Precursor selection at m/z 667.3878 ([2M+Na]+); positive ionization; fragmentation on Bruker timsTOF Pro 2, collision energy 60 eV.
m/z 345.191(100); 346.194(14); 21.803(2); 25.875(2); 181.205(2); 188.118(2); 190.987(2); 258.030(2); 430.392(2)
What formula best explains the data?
C16H26N4O3
Annotated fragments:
345.191 C16H26N4NaO3+
Structure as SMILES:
Cc1ccnc(N2CC(COCC(=O)N(C)C)OC(C)(C)C2)n1
Which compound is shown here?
2-{[6,6-dimethyl-4-(4-methylpyrimidin-2-yl)morpholin-2-yl]methoxy}-N,N-dimethylacetamide
